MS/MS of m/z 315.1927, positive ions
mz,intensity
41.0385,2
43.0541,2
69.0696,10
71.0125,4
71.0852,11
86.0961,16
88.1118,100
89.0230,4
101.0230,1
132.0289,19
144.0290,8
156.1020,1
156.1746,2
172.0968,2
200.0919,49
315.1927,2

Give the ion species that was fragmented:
[M+H]+
Which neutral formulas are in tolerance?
C8H24ClFN10 (-1.2 ppm), C21H24F2 (+2.6 ppm), C13H23FN6O2 (-3.9 ppm), C15H26N2O5 (+4.0 ppm); 11 CHNOPSFCl formulas within 5 ppm
Molecular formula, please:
C15H26N2O5
Inferred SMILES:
CC(C)CCNC(=O)C(CC(C)C)NC(=O)C1OC1C(=O)O
What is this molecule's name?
e-64c
Instrument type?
Orbitrap ID-X
Energy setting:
NCE 30
